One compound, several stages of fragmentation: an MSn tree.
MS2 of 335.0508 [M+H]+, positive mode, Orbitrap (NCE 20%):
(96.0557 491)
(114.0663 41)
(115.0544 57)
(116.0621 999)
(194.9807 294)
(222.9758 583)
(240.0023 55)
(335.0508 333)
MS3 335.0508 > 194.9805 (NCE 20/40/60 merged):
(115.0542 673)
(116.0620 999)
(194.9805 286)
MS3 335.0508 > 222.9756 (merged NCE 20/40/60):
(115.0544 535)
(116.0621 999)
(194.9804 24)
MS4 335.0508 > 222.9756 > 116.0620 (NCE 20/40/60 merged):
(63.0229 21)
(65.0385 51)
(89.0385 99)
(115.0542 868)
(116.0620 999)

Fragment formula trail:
C14H16BrN4O+ -(C5H8N4O)-> C9H8Br+
C14H16BrN4O+ -(C4H8N4)-> C10H8BrO+ -(CBrO)-> C9H8+
formula: C14H15BrN4O
smiles: c1c(Br)cccc1C1(C(=O)NC(C)c2ncn[nH]2)CC1
